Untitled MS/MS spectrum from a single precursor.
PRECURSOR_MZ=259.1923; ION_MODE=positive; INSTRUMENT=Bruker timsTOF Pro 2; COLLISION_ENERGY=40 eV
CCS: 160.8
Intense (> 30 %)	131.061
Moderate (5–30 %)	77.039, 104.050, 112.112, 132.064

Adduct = [M+H]+
Formula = C15H22N4
Smiles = NC1CCCCCN(Cc2n[nH]c3ccccc23)C1
